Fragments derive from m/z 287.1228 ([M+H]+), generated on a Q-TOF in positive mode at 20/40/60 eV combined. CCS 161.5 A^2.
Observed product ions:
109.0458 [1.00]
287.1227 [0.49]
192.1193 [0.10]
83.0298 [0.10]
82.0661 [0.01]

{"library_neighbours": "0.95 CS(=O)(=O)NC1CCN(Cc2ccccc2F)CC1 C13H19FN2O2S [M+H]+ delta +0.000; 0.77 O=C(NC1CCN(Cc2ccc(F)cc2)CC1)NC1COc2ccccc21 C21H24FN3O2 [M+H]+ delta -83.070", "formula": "C13H19FN2O2S", "fragments": "192.1193 C12H15FN+; 109.0458 C7H6F+", "diagnostic_ions": "109.0458 = fluorobenzyl", "smiles": "CS(=O)(=O)NC1CCN(Cc2ccc(F)cc2)CC1"}
